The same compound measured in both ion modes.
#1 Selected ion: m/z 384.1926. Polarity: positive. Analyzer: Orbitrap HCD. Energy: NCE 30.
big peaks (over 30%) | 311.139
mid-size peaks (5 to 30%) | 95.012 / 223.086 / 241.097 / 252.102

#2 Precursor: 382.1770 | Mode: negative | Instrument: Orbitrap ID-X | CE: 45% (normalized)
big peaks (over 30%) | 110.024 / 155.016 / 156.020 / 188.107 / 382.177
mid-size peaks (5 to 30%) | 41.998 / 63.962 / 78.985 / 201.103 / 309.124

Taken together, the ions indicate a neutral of 383.1853 from 384.1926 as [M+H]+, 383.1843 from 382.1770 as [M-H]-.
FORMULA	C21H25N3O4
FRAGMENTS	from the [M-H]- precursor, 309.124 C18H17N2O3-; 201.103 C12H13N2O-; 188.107 C12H14NO-; 110.024 C5H4NO2-; 41.998 CNO-
SMILES	CCCC(=O)Nc1ccc2c(c1)CN(C(=O)c1ccco1)C(C(=O)N(C)C)C2
NAME	7-BUTANAMIDO-2-(FURAN-2-CARBONYL)-N,N-DIMETHYL-1,2,3,4-TETRAHYDROISOQUINOLINE-3-CARBOXAMIDE
